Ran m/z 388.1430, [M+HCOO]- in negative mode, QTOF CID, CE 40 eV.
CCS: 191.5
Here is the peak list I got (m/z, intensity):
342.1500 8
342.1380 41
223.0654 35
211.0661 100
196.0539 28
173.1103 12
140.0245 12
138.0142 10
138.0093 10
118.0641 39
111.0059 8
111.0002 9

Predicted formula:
C19H22ClN3O
Structure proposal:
CC(C(=O)NCc1ccc(Cl)cc1)N1CCC(c2cccnc2)C1
What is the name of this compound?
N-[(4-chlorophenyl)methyl]-2-[3-(pyridin-3-yl)pyrrolidin-1-yl]propanamide
